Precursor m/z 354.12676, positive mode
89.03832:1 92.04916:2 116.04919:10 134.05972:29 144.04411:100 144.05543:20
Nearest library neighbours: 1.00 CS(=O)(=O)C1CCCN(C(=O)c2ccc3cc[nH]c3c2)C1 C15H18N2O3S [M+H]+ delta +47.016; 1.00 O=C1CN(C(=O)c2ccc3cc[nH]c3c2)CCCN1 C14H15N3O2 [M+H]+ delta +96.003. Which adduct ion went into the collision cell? [M+H]+. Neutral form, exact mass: 353.1198. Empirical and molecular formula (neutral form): C19H19N3O2S. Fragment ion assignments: 144.04411 C9H6NO+; 116.04919 C8H6N+. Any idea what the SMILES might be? O=C(Cc1ccsc1)NC1CCN(C(=O)c2ccc3cc[nH]c3c2)C1. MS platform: Orbitrap ID-X. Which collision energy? NCE 60.
